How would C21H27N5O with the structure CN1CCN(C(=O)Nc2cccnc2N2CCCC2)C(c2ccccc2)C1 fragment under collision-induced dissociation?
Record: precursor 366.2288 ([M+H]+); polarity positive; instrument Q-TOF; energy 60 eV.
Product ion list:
pk 91.0296 0.027 C5H3N2+
pk 91.0544 0.032 C7H7+
pk 105.0707 0.025 C8H9+
pk 108.0560 0.022 C5H6N3+
pk 119.0242 0.065 C6H3N2O+
pk 119.0727 0.026 C8H9N+
pk 120.0557 0.379 C6H6N3+
pk 132.0812 0.039 C9H10N+
pk 133.0885 0.085 C9H11N+
pk 134.0956 0.092 C9H12N+
pk 136.0509 0.250 C6H6N3O+
pk 148.0509 1.000 C7H6N3O+
pk 188.0818 0.185 C10H10N3O+
pk 190.0977 0.271 C10H12N3O+
Ion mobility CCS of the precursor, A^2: 188.9
